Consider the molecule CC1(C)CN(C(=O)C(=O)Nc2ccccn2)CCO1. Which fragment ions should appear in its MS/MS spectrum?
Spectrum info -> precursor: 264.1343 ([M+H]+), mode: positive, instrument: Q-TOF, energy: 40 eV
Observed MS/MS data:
78.0344, 378 "C5H4N+"
98.0968, 21 "C6H12N+"
116.1076, 148 "C6H14NO+"
121.0400, 1000 "C6H5N2O+"
CCS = 163.1
